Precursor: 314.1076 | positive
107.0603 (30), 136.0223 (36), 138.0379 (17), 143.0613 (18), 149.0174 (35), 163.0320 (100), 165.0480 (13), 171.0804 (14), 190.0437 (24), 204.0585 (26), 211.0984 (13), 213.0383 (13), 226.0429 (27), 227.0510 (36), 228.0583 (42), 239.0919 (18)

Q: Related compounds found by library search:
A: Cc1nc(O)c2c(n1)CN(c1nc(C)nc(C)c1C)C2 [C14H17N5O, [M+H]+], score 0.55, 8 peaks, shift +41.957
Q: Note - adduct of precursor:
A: [M+H]+
Q: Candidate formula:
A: C15H15N5OS
Q: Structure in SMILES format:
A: c1sc2nc(C)nc(N3Cc4nc(C)nc(O)c4C3)c2c1C
Q: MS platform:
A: Bruker timsTOF Pro 2
Q: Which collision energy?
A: 60 eV
Q: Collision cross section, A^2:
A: 174.4
